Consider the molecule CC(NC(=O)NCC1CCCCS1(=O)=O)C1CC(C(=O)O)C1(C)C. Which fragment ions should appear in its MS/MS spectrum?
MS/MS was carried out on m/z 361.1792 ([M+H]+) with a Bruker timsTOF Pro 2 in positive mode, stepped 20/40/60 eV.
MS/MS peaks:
Large: 164.075
Medium: 81.070	166.072
Small: 79.054	109.102	147.048	361.179
Collision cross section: 182.3
